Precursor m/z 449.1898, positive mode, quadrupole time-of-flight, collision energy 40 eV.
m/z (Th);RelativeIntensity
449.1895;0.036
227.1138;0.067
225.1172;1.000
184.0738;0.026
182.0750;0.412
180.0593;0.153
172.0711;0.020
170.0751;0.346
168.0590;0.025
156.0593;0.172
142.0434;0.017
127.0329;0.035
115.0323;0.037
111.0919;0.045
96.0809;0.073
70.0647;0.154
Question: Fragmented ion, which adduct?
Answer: [M+H]+
Question: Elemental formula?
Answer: C21H29ClN6OS
Question: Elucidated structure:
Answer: CCc1nsc(N2CCCN(CC(=O)N3CCN(c4cccc(Cl)c4)CC3)CC2)n1
